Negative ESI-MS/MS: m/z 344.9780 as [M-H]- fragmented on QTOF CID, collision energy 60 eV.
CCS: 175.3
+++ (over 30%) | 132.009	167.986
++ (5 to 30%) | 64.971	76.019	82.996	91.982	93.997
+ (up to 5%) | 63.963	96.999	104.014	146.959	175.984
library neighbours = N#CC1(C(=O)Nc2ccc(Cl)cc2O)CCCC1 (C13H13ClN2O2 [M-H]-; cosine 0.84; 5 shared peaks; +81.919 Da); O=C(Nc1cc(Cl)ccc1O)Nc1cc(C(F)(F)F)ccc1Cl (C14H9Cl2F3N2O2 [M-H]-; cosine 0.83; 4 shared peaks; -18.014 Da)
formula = C12H11ClN2O4S2
smiles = CNS(=O)(=O)c1csc(C(=O)Nc2ccc(Cl)cc2O)c1
